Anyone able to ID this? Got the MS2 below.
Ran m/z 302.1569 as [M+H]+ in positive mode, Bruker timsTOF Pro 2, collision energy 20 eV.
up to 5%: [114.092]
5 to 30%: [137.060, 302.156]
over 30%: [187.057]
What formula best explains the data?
C15H21F2NO3
Which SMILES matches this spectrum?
COc1cc(CN2CC(C)OC(C)C2)ccc1OC(F)F
